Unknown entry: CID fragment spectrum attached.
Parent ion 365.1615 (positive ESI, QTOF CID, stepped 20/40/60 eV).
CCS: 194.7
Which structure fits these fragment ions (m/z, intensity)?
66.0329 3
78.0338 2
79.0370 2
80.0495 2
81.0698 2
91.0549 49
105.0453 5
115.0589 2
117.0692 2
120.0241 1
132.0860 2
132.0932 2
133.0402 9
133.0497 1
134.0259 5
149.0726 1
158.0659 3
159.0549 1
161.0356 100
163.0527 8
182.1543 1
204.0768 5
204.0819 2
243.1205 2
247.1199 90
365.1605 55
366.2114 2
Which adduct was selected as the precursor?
[M+H]+
Neutral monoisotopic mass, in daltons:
364.1535
Fingerprint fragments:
91.0549 = benzyl/tropylium
Elemental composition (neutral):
C20H20N4O3
double_bond_equivalents:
13
What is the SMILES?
Cc1noc2ncc(C(=O)N3CCN(C(=O)Cc4ccccc4)CC3)cc12
